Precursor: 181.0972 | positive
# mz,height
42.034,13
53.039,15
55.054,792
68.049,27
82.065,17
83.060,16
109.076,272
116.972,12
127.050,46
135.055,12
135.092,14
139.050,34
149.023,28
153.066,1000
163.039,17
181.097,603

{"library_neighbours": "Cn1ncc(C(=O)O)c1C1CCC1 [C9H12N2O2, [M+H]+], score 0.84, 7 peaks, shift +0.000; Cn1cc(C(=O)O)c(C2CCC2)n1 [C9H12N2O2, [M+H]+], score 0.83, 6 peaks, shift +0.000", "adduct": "[M+H]+", "formula": "C9H12N2O2", "neutral_losses": "C2H4 (ethylene) to 153.066", "smiles": "C1CCC1c1cnn(C)c1C(=O)O", "instrument": "Orbitrap ID-X", "collision_energy": "NCE 30%"}
